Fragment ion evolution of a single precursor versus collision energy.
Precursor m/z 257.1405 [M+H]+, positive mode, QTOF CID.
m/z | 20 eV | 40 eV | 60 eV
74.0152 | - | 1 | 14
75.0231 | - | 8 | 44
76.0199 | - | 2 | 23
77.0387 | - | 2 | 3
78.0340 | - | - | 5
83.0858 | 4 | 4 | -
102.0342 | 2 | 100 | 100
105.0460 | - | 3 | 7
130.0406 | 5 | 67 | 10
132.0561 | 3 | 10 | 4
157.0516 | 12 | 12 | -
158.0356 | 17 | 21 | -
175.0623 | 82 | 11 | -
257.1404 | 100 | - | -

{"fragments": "175.0623 C8H7N4O+; 158.0356 C8H4N3O+; 157.0516 C8H5N4+; 132.0561 C7H6N3+; 130.0406 C7H4N3+", "formula": "C14H16N4O", "smiles": "n1nc(C(=O)NCC2CCCC2)nc2ccccc12", "name": "N-(cyclopentylmethyl)-1,2,4-benzotriazine-3-carboxamide"}
